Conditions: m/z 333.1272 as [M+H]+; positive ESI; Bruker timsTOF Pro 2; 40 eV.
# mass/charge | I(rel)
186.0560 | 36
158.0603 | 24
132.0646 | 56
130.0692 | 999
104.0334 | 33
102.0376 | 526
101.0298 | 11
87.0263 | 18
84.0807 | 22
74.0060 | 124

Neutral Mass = 332.1195
Precursor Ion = C17H21N2O3S+
Fragments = 186.0560 C11H8NO2+, 130.0692 C6H12NS+, 102.0376 C4H8NS+, 74.0060 C2H4NS+
Formula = C17H20N2O3S
Rdbe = 9
Groups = ester; tertiary amine; thioether; benzene ring
Smiles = c1ccccc1-c1oc(C)nc1C(=O)OCCN1CCSCC1
